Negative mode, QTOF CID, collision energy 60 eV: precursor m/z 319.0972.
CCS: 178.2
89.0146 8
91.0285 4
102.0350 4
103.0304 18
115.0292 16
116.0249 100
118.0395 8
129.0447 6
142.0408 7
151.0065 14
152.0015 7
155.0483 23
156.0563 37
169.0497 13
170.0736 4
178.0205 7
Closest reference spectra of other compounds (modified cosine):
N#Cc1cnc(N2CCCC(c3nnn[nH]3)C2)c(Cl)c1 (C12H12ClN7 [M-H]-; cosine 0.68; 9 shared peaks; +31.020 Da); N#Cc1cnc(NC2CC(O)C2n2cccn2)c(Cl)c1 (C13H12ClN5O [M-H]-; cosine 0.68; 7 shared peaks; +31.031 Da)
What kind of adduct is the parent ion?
[M-H]-
Neutral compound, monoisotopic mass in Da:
320.1040
Deduce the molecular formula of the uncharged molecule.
C15H17ClN4O2
How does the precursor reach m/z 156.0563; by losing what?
C6H10ClNO2
Name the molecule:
5-chloro-6-{[1-(oxan-4-yl)-2-oxopyrrolidin-3-yl]amino}pyridine-3-carbonitrile
Resolved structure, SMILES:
N#Cc1cnc(NC2CCN(C3CCOCC3)C2=O)c(Cl)c1
